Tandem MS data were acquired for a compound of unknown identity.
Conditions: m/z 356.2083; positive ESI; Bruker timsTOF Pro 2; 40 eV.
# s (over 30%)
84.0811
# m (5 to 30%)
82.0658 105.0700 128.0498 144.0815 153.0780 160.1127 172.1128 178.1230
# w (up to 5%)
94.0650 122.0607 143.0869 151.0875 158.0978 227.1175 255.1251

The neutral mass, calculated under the [M+H]+ assumption, is 356.2083 - 1.0073 = 355.2010 Da.
10 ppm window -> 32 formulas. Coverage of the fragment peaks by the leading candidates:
C19H25N5O2 +0.6 ppm, 100%
C14H26ClN9 +3.0 ppm, 94%
C17H30N3O3P -4.1 ppm, 94%
Formula C19H25N5O2 matches the most product ion signal (+0.6 ppm, 10 rings plus double bonds).
Assign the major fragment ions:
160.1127 C11H14N+, loss of C8H12N4O2
128.0498 C9H6N+, loss of C10H20N4O2
105.0700 C8H9+, loss of C11H17N5O2
84.0811 C5H10N+, loss of C14H16N4O2; tetrahydropyridinium (piperidine type)
82.0658 C5H8N+, loss of C14H18N4O2
Assigned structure CC1CN(C(=O)c2cn(C3CCNCC3)nn2)CC(c2ccccc2)O1; molecular formula C19H25N5O2.
